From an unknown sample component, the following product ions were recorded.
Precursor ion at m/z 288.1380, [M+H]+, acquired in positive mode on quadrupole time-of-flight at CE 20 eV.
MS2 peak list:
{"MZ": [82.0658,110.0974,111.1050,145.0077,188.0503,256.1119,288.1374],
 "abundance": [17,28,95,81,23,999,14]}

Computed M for [M+H]+: 288.1380 - 1.0073 = 287.1307
At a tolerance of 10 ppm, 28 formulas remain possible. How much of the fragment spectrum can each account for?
C12H18F5NO -0.5 ppm, 100%
C12H21N3O3S +1.3 ppm, 100%
C9H19F2N3O5 +5.0 ppm, 96%
C14H22ClNO3 +6.6 ppm, 98%
C13H22NO4P +7.2 ppm, 100%
Spectrum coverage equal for C12H21N3O3S and C12H18F5NO. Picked C12H21N3O3S, +1.3 ppm, RDBE 4.
Main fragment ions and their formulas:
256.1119 C11H18N3O2S+, loss of methanol (CH4O)
145.0077 C4H5N2O2S+, loss of C8H17NO
111.1050 C7H13N+, loss of C5H9N2O3S
Bond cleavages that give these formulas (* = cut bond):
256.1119 *CC1CCCN(S(=O)(=O)c2cnn(C)c2)CC1
145.0077 *S(=O)(=O)c1cnn(C)c1
111.1050 *CC1CCCN(*)CC1
Our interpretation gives 4-(methoxymethyl)-1-[(1-methyl-1H-pyrazol-4-yl)sulfonyl]azepane (C12H21N3O3S): COCC1CCCN(S(=O)(=O)c2cnn(C)c2)CC1
